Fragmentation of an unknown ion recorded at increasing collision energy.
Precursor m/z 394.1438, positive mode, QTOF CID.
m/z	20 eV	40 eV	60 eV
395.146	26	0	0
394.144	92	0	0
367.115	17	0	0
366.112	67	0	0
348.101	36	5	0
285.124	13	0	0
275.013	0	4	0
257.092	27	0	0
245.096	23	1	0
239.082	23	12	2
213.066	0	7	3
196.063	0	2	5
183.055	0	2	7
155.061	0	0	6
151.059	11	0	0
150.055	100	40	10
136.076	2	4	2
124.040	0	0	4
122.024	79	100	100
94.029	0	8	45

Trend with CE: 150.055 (C8H8NO2+) dominant early, 122.024 (C6H4NO2+) dominant late.
adduct: [M+H]+
formula: C18H23N3O5S
smiles: CCOc1ccc(NC(=O)c2cccnc2OCC)cc1S(=O)(=O)N(C)C
